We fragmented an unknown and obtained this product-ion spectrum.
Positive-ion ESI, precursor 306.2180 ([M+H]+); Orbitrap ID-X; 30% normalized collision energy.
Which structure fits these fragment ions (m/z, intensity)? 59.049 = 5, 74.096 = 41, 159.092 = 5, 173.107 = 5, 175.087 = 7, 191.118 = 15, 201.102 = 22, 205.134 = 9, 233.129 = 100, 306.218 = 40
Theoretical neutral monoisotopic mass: 305.2103
Parent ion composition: C17H28N3O2+
Which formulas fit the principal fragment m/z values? 233.129 C13H17N2O2+; 205.134 C12H17N2O+; 201.102 C12H13N2O+; 191.118 C11H15N2O+; 74.096 C4H12N+
Interpret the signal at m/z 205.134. C12H17N2O+
What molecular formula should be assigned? C17H27N3O2
Double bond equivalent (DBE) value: 6
Deduced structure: CCN(CC)C(=O)C1C2CCC1(c1ccnn1CCOC)C2
